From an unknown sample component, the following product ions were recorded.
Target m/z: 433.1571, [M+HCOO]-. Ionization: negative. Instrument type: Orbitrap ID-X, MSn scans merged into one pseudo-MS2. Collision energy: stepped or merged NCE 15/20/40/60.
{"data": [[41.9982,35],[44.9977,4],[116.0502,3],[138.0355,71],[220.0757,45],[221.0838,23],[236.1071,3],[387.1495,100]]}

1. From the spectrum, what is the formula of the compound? C24H21FN2O2
2. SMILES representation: COc1ccc(C(CNC(=O)c2ccc(F)cc2)c2c[nH]c3ccccc23)cc1
3. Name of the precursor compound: 4-fluoro-N-[2-(1H-indol-3-yl)-2-(4-methoxyphenyl)ethyl]benzamide
